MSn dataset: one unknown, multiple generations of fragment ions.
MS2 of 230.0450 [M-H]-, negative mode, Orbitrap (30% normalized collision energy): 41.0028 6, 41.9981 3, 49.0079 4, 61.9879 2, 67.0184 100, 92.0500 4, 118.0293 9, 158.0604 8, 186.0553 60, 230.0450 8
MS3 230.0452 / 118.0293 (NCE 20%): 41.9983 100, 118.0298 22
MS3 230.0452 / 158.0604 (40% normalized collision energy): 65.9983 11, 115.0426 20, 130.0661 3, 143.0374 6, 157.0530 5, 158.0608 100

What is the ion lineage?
C12H8NO4-, minus C5H4O3 gives C7H4NO-
C12H8NO4-, minus C2O3 gives C10H8NO-
Formula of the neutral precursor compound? C12H9NO4. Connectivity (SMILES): O=C(Nc1ccccc1C(=O)O)c1ccco1. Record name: 2-(furan-2-amido)benzoic acid.
